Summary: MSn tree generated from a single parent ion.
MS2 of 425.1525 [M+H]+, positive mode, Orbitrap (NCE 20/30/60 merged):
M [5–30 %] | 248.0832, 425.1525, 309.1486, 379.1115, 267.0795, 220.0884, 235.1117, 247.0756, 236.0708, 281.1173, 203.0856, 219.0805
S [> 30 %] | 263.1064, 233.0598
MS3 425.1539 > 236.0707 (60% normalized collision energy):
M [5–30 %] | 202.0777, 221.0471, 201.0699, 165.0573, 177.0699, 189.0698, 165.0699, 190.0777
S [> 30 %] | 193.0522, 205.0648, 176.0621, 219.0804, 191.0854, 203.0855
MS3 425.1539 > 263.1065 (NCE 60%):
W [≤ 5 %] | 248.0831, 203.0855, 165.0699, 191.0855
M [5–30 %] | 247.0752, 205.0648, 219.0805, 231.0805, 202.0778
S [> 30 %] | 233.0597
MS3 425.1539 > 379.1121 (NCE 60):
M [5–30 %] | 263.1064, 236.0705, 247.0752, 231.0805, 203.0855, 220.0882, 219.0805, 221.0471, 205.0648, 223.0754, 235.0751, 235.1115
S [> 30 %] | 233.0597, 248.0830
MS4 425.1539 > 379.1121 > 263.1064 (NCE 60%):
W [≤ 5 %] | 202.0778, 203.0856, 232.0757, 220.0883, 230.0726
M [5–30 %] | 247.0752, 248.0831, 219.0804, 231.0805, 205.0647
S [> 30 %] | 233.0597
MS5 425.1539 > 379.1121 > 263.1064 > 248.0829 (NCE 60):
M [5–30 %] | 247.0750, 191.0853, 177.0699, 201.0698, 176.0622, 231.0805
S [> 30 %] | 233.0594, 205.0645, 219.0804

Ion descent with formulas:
C23H25N2O4S+ -(C8H15NO2S)-> C15H10NO2+
C23H25N2O4S+ -(C5H10N2O2S)-> C18H15O2+
C23H25N2O4S+ -(C2H6O)-> C21H19N2O3S+ -(C3H4N2OS)-> C18H15O2+ -(CH3)-> C17H12O2+
Molecular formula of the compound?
C23H24N2O4S
Which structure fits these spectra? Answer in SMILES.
CCCC1=C(C(=O)OCC)C(c2c(OC)ccc3ccccc23)N2C(=O)CSC2=N1
What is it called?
ETHYL 5-(2-METHOXYNAPHTHALEN-1-YL)-3-OXO-7-PROPYL-2H,3H,5H-[1,3]THIAZOLO[3,2-A]PYRIMIDINE-6-CARBOXYLATE
